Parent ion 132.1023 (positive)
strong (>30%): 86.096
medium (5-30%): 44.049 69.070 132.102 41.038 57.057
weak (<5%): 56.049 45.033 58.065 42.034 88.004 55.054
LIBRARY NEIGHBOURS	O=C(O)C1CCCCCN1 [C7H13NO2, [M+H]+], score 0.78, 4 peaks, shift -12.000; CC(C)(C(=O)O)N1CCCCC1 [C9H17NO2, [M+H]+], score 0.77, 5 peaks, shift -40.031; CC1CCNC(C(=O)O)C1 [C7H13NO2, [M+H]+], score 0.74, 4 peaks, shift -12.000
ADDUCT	[M+H]+
FORMULA	C6H13NO2
PRECURSOR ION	C6H14NO2+
FRAGMENTS	86.096 C5H12N+; 69.070 C5H9+; 44.049 C2H6N+
NEUTRAL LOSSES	CH2O2 (formic acid (or H2O + CO)) to 86.096
CLASS	Amino acids, peptides, and analogues
NP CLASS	Amino acids and Peptides / Small peptides
NAME	l-isoleucine
SMILES	CCC(C)C(N)C(=O)O
REPORTED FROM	Caenorhabditis elegans, Homo sapiens and 17 more
INSTRUMENT	Orbitrap ID-X
COLLISION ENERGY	merged NCE 15/20/60
